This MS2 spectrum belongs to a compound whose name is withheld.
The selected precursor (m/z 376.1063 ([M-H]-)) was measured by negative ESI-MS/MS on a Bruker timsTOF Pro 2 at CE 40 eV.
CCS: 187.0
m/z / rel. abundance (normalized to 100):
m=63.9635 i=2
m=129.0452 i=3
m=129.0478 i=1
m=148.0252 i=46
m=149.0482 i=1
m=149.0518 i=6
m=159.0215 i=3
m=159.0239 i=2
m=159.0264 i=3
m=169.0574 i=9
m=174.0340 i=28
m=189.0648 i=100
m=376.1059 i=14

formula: C14H18F3N5O2S
rdbe: 7
groups: sulfonamide, imidazole, trifluoromethyl
smiles: Cc1nc(S(=O)(=O)NCC2CCc3nc(C(F)(F)F)cn3C2)cn1C
name: 1,2-dimethyl-N-{[2-(trifluoromethyl)-5H,6H,7H,8H-imidazo[1,2-a]pyridin-6-yl]methyl}-1H-imidazole-4-sulfonamide
